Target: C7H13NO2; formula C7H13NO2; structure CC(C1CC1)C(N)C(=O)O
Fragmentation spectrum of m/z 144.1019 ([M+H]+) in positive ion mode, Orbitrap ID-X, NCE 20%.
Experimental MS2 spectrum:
> 30 % | 74.023 [C2H4NO2+],98.096 [C6H12N+]
5–30 % | 81.070 [C6H9+],109.065 [C7H9O+],127.075 [C7H11O2+]
≤ 5 % | 42.034 [C2H4N+],43.018 [C2H3O+],55.054 [C4H7+],71.049 [C4H7O+],71.085 [C5H11+],79.054 [C6H7+],100.112 [C6H14N+],144.102 [C7H14NO2+]
